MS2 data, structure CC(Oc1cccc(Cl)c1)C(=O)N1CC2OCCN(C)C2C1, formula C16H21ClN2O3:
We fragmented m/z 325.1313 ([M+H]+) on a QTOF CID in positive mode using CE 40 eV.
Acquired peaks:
112.076:100[C6H10NO+] 155.026:80[C8H8ClO+] 91.054:27[C7H7+] 141.102:23[C7H13N2O+] 68.049:21[C4H6N+] 127.031:16[C7H8Cl+] 126.092:16[C7H12NO+]
